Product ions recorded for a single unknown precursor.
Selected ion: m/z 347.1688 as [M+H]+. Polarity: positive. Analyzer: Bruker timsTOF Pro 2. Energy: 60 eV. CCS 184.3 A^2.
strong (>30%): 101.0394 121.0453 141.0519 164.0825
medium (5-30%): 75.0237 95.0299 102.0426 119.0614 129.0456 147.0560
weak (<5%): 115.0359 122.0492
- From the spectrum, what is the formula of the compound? C18H20F2N4O
- Structure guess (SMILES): CC(c1ccc(F)cc1F)N1CCN(c2cc(C(N)=O)ccn2)CC1
